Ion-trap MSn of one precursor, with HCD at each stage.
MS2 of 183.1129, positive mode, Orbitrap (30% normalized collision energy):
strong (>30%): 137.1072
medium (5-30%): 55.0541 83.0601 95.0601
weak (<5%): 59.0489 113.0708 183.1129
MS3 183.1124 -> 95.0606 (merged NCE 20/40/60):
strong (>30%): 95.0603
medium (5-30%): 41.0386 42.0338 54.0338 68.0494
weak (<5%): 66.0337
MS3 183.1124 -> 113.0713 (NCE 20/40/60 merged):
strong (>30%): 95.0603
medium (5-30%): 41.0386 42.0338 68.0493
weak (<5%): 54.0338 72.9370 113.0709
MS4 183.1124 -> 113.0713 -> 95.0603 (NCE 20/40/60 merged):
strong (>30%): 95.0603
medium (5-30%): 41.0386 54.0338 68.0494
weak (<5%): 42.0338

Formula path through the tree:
C9H15N2O2+ -(C4H8O2)-> C5H7N2+
C9H15N2O2+ -(C4H6O)-> C5H9N2O+ -(H2O)-> C5H7N2+
{"adduct": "[M+H]+", "formula": "C9H14N2O2", "name": "3-methyl-2-(4-methyl-1H-pyrazol-1-yl)butanoic acid", "smiles": "CC(C)C(C(=O)O)n1cc(C)cn1"}
